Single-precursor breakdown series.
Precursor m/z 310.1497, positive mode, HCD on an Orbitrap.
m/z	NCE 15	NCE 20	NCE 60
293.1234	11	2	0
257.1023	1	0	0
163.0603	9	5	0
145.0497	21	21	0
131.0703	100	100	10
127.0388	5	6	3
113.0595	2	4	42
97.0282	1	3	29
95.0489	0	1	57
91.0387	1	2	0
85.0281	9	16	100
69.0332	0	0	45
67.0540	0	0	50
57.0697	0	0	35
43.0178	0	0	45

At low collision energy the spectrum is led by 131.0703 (C6H11O3+); at high energy, 85.0281 (C4H5O2+) takes over.
What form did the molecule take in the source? [M+NH4]+
Key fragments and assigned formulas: 293.1234 C12H21O8+, 145.0497 C6H9O4+, 131.0703 C6H11O3+, 113.0595 C6H9O2+, 97.0282 C5H5O2+, 95.0489 C6H7O+, 85.0281 C4H5O2+, 69.0332 C4H5O+
Assigned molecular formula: C12H20O8
Q: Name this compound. Pantoyl lactone glucoside
Any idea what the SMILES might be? CC1(C)COC(=O)C1OC1OC(CO)C(O)C(O)C1O
In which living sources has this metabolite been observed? Lygodium japonicum
